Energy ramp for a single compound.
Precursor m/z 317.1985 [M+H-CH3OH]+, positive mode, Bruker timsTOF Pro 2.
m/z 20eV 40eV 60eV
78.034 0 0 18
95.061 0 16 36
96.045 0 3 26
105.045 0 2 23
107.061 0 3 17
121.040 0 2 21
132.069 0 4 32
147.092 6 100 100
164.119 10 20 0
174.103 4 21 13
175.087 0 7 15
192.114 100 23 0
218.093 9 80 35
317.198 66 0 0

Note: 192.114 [C10H14N3O+] is the top peak at low CE, replaced by 147.092 [C9H11N2+] once the energy is high.
1. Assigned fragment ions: 192.114 C10H14N3O+, 175.087 C10H11N2O+, 174.103 C10H12N3+, 164.119 C9H14N3+, 147.092 C9H11N2+, 132.069 C8H8N2+, 121.040 C6H5N2O+, 107.061 C6H7N2+
2. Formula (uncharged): C18H28N4O3
3. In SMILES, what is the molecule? COC1CC(CO)N(CCC(=O)N2CCN(c3ccccn3)CC2)C1
